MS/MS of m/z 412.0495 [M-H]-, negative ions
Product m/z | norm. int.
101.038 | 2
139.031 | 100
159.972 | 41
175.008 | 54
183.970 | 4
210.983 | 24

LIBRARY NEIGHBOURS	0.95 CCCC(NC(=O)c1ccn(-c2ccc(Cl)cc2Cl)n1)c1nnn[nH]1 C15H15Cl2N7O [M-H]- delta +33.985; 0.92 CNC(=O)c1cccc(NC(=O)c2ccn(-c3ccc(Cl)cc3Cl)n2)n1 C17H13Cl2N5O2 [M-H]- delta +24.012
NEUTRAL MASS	413.0559
CANDIDATE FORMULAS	C18H13Cl2N7O (+2.2 ppm), C16H23Cl2FNO2PS (+4.7 ppm), C21H11ClF3N3O (+6.1 ppm), C18H18ClF2N3S2 (-7.5 ppm); 237 CHNOPSFCl formulas within 10 ppm
FORMULA	C18H13Cl2N7O
FRAGMENTS	210.983 C9H5Cl2N2-; 139.031 C9H3N2-
GROUPS	amide, benzene ring, pyrazole, aryl chloride
SMILES	O=C(NC(c1ccccc1)c1nn[nH]n1)c1ccn(-c2ccc(Cl)cc2Cl)n1
INSTRUMENT	Bruker timsTOF Pro 2
COLLISION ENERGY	60 eV
CCS	206.7
